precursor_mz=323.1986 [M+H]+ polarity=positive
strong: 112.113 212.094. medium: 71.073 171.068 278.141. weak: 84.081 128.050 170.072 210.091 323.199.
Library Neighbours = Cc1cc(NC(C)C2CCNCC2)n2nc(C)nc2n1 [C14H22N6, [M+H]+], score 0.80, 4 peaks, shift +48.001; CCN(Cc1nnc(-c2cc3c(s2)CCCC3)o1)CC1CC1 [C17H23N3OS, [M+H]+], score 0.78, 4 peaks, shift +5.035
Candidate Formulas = C15H31FN2S2 (+0.2 ppm), C18H22N6 (+2.3 ppm), C17H27ClN4 (-3.4 ppm), C14H30N2O4S (-4.1 ppm), C12H27ClN6O2 (+9.1 ppm); 25 CHNOPSFCl formulas within 10 ppm
Formula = C18H22N6
Rdbe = 11
Smiles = CN(C)C1CCC(Nc2cc(-c3ccccc3)nc3ncnn23)C1
Instrument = Bruker timsTOF Pro 2
Collision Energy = 40 eV
Ccs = 180.5
